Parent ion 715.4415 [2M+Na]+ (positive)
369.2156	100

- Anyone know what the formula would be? C20H30N2O3
- Instrument: Bruker timsTOF Pro 2
- Energy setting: 20 eV
- Collision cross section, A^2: 268.2
